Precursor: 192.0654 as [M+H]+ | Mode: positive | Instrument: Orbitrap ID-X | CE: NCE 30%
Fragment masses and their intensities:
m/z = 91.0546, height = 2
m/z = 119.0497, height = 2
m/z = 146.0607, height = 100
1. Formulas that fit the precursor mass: C8H11F2NS (+0.5 ppm), C10H9NO3 (-0.6 ppm), C5H10ClN5O (+3.9 ppm)
2. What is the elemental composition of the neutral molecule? C10H9NO3
3. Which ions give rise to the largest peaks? 146.0607 C9H8NO+
4. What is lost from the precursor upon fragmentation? CH2O2 (formic acid (or H2O + CO)) to 146.0607
5. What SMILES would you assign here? O=C(O)CN1Cc2ccccc2C1=O
